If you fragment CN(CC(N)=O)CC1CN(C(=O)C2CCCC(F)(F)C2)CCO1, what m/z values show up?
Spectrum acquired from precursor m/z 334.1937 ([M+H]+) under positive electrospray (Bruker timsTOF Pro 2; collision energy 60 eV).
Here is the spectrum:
70.0659	6
74.0606	4
77.0392	13
79.0550	47
82.0661	14
84.0814	7
98.0611	5
99.0611	100
100.0760	8
101.0721	4
119.0677	4
127.0867	5
CCS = 177.6
